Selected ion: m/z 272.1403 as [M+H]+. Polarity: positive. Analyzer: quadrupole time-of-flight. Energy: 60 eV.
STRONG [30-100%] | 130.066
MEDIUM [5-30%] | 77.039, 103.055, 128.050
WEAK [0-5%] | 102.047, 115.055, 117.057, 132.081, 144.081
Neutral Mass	271.1321
Candidate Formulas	C13H22NO3P (-2.6 ppm), C15H17N3O2 (+3.5 ppm), C7H21N5O4S (+5.9 ppm), C10H23FNO4P (-6.8 ppm); 19 CHNOPSFCl formulas within 10 ppm
Formula	C15H17N3O2
Fragments	130.066 C9H8N+; 128.050 C9H6N+; 77.039 C6H5+
Groups	amide; lactam; benzene ring; indole
Smiles	CCN1CN(C(=O)Cc2c[nH]c3ccccc23)CC1=O
